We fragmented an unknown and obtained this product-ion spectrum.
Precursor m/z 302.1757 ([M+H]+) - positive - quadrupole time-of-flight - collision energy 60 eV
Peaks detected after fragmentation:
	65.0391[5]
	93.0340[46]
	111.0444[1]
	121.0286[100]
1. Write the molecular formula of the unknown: C18H23NO3
2. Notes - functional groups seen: amide, benzene ring, piperidine
3. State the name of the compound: 6-[4-(oxolan-3-yloxy)benzoyl]-6-azaspiro[2.5]octane
4. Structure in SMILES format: O=C(c1ccc(OC2CCOC2)cc1)N1CCC2(CC1)CC2
